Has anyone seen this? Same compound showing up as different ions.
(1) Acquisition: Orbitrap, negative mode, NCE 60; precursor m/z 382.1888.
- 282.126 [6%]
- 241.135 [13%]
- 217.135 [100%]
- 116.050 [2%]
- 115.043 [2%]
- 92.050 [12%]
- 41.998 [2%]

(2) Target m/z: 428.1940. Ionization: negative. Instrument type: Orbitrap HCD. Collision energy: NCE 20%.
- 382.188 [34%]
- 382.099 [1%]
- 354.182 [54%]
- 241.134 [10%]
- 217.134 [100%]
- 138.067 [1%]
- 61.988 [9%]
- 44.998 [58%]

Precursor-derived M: 383.1961 from 382.1888 as [M-H]-, 383.1958 from 428.1940 as [M+HCOO]-.
FORMULA	C20H25N5O3
FRAGMENTS	from the [M-H]- precursor, 217.135 C13H17N2O-, 92.050 C6H6N-
SMILES	O=C(Nc1ccc(C(=O)N2CCCCCC2)cc1)c1cn(C2CCOC2)nn1
